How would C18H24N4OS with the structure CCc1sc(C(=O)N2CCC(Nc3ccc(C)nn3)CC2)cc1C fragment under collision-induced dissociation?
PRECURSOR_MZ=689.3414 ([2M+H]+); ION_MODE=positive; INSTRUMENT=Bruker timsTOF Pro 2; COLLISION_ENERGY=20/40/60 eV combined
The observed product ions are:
Mass | I [%]
----- | -----
153.038 | 30
219.125 | 10
345.174 | 100
